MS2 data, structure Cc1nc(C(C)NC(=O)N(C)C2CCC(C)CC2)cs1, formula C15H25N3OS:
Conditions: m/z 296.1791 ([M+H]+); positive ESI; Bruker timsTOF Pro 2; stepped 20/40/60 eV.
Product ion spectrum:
mz,intensity
85.0112,11
97.1018,21
126.0378,100
128.1441,25
169.0435,47
171.1499,7
296.1803,10
